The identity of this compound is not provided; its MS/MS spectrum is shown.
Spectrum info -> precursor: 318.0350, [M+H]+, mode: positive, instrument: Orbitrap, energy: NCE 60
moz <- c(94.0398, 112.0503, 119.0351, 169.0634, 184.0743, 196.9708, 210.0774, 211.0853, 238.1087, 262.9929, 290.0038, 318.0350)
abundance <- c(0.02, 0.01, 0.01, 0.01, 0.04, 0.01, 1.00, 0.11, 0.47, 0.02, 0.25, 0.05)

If [M+H]+ is correct, the neutral compound is 318.0350 - 1.0073 = 317.0277 Da.
Allowing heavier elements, C13H12BrN5 fits at +0.4 ppm (RDBE 10).
Key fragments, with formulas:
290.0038 C11H9BrN5+, loss of ethylene (C2H4)
238.1087 C13H12N5+, loss of hydrogen bromide (BrH)
211.0853 C11H9N5+, loss of C2H4Br
210.0774 C11H8N5+, loss of C2H5Br
Fragment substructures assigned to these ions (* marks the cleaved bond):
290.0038 *n1cnc2c(Nc3cccc(Br)c3)ncnc21
238.1087 *c1cccc(Nc2ncnc3c2ncn3CC)c1
211.0853 *c1cccc(Nc2ncnc3c2ncn3*)c1
210.0774 *c1cccc(Nc2ncnc3c2ncn3*)c1
Structure: CCn1cnc2c(Nc3cccc(Br)c3)ncnc21 (C13H12BrN5).
